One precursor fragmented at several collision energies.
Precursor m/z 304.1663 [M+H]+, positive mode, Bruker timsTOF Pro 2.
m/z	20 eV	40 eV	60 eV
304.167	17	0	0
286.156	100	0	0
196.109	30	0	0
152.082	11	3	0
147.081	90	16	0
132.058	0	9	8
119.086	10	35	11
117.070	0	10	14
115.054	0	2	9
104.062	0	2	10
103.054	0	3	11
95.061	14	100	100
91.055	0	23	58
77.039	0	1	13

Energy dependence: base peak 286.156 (C16H20N3O2+) at low CE -> 95.061 (C5H7N2+) at high CE.
Peak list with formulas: 286.156 C16H20N3O2+; 196.109 C9H14N3O2+; 152.082 C7H10N3O+; 147.081 C10H11O+; 119.086 C9H11+; 117.070 C9H9+; 104.062 C8H8+; 103.054 C8H7+. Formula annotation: C16H21N3O3. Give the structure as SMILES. Cc1cccc(OCC(O)CNC(=O)Cn2cc(C)cn2)c1.
